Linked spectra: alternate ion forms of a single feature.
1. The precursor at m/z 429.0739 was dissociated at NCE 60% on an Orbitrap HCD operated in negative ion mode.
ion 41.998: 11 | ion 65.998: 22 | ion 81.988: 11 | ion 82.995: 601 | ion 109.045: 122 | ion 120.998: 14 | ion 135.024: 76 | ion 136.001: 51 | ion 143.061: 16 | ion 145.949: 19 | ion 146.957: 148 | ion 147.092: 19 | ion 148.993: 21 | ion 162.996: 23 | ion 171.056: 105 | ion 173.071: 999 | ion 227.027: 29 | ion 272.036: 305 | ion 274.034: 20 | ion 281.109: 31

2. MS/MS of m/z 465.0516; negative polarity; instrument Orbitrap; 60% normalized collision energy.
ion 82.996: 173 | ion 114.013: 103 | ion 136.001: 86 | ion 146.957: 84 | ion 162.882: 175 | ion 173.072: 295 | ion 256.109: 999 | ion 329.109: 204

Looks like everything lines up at 430.0812 from 429.0739 as [M-H]-, 430.0822 from 465.0516 as [M+Cl]- neutral.
Formula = C21H19FN2O3S2
Fragments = from the [M+Cl]- precursor, 173.072 C10H9N2O-, 146.957 C4H3O2S2-, 82.996 C4H3S-
Smiles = O=C(Cc1ccc(F)cc1)Nc1ccc2c(c1)N(S(=O)(=O)c1cccs1)CCC2
